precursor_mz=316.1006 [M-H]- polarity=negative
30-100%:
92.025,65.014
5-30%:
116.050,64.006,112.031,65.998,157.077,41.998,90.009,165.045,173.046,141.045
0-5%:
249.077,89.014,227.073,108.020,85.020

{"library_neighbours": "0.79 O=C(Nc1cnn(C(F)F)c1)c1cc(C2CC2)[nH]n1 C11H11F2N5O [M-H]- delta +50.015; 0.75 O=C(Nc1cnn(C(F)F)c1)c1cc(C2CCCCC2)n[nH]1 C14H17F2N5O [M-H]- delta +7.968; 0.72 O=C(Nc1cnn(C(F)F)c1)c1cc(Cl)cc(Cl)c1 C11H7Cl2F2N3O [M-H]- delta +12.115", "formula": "C15H13F2N5O", "diagnostic_ions": "41.998 = cyanate", "smiles": "c1(C)nn(-c2ccccc2)cc1C(=O)Nc1cnn(C(F)F)c1", "instrument": "Orbitrap ID-X", "collision_energy": "60% (normalized)"}
